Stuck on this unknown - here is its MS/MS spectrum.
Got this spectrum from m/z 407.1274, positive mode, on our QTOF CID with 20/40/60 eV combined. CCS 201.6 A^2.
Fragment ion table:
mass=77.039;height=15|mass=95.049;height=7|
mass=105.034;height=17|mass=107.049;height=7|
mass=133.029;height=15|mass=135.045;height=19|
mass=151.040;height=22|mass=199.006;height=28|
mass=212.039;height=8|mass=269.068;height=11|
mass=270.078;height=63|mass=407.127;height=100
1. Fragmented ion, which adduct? [M+H]+
2. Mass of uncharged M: 406.1199
3. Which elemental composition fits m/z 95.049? C6H7O+
4. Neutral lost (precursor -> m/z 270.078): C4H11NO2S
5. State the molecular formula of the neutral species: C19H22N2O6S
6. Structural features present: amide, methoxy, sulfonamide, benzene ring
7. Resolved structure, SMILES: CCN(CC)S(=O)(=O)c1cc(C(=O)Nc2ccc3c(c2)OCO3)ccc1OC
